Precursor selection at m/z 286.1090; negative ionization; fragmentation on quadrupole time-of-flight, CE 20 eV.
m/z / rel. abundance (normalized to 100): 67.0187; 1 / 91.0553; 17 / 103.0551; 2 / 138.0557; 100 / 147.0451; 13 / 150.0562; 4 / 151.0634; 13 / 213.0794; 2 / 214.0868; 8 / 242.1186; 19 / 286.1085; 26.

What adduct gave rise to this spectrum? [M-H]-
Suggest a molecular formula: C16H17NO4
In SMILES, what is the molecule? CCN(C(=O)c1ccoc1)C(Cc1ccccc1)C(=O)O
